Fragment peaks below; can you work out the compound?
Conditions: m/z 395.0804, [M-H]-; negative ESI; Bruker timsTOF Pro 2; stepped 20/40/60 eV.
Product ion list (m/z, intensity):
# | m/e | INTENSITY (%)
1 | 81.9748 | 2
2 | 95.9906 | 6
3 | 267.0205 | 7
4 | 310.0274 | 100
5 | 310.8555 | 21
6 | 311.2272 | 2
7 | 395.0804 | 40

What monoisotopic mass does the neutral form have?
396.0868
Precursor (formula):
C17H14F3N4O2S-
What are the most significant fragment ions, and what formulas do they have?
310.0274 C13H7F3N3OS-
Fragment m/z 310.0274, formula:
C13H7F3N3OS-
Neutral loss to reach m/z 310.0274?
C4H7NO
Molecular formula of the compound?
C17H15F3N4O2S
Compute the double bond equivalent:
11
What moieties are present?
amide; benzene ring; pyrimidine; trifluoromethyl
SMILES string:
CC(C)NC(=O)Cc1nc2c(-c3cccc(C(F)(F)F)c3)nsc2c(=O)[nH]1
